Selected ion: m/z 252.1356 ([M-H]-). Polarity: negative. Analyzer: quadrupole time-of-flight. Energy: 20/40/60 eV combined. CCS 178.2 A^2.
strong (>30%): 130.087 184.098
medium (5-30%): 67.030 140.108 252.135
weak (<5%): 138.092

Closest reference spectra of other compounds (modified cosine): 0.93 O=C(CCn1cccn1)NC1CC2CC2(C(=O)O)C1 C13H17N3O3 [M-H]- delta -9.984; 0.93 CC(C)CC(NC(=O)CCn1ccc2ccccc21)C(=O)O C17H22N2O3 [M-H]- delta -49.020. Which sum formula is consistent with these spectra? C12H19N3O3. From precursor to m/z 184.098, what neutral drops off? C3H4N2. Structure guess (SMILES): CCC(C)C(NC(=O)CCn1ccnc1)C(=O)O.
